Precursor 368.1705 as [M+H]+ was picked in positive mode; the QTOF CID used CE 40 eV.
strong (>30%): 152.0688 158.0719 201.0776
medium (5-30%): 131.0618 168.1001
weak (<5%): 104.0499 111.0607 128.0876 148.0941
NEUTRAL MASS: 367.1620
CANDIDATE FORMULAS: C12H26FN7OS2 (+2.2 ppm), C9H22ClF4N9 (+2.6 ppm), C17H20F3N5O (+3.3 ppm), C14H26F5NO2S (+7.6 ppm), C11H25ClF3N5O3 (+9.3 ppm); 57 CHNOPSFCl formulas within 10 ppm
FORMULA: C17H20F3N5O
FRAGMENTS: 201.0776 C10H9N4O+; 168.1001 C7H13F3N+; 152.0688 C6H9F3N+; 128.0876 C7H11FN+
SMILES: c1(CNC(=O)N2CCC(C(F)(F)F)C2(C)C)ncnn1-c1ccccc1
